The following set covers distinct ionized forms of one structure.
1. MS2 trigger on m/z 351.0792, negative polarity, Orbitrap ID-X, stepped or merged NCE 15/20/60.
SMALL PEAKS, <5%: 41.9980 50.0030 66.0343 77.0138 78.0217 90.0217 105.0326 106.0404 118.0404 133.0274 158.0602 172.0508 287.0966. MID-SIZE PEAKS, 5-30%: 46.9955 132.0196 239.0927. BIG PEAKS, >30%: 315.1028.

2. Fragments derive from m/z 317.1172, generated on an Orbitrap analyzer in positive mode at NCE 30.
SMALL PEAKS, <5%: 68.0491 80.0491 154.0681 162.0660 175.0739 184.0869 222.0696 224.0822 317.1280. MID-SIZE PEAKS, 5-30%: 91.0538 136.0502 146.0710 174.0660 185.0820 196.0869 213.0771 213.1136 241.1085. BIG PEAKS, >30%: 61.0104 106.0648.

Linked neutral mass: 316.1098 from 351.0792 as [M+Cl]-; 316.1099 from 317.1172 as [M+H]+
Which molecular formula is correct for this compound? C14H16N6OS
Write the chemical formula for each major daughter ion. from the [M+H]+ precursor, 106.0648 C7H8N+; 91.0538 C7H7+; 80.0491 C5H6N+; 68.0491 C4H6N+; 61.0104 C2H5S+
Annotation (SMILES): CSCCC(C(=O)Nc1ccn2nnnc2c1)n1cccc1
